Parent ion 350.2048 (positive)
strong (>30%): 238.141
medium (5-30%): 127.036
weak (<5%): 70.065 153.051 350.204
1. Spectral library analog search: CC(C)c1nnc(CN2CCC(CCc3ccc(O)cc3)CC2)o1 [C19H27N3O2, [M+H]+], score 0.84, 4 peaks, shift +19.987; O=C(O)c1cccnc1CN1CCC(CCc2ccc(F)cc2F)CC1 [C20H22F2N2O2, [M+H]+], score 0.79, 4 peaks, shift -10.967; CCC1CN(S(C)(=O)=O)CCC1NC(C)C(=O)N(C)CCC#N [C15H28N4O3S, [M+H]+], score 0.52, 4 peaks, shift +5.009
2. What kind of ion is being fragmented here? [M+H]+
3. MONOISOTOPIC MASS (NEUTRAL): 349.1966
4. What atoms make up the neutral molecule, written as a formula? C19H25F2N3O
5. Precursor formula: C19H26F2N3O+
6. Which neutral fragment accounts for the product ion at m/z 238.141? C5H8N2O
7. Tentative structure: CC(C)c1nnc(CN2CCC(CCc3ccc(F)cc3F)CC2)o1
8. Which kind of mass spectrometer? Bruker timsTOF Pro 2
9. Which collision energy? stepped 20/40/60 eV
10. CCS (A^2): 194.2
